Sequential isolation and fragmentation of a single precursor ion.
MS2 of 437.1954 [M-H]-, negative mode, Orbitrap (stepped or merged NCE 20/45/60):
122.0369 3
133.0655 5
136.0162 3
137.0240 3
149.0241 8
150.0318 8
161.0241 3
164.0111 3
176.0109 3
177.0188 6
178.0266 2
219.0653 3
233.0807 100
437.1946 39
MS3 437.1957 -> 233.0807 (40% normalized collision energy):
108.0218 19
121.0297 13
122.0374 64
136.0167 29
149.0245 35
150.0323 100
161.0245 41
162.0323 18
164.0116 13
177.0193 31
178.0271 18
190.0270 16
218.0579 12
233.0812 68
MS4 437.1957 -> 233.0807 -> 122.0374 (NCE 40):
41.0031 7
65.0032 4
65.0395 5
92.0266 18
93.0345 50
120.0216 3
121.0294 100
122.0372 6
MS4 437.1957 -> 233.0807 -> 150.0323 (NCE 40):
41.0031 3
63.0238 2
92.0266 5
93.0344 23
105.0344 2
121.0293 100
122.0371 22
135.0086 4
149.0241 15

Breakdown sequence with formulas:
C26H29O6- -(C13H16O2)-> C13H13O4- -(C6H7O2)-> C7H6O2-
C26H29O6- -(C13H16O2)-> C13H13O4- -(C5H7O)-> C8H6O3-
Write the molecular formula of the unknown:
C26H30O6
Which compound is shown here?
Tomentosanol A
Elucidated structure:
C=CC(C)(C)c1cc(C2COc3cc(O)c(CC=C(C)C)c(O)c3C2=O)c(OC)cc1O
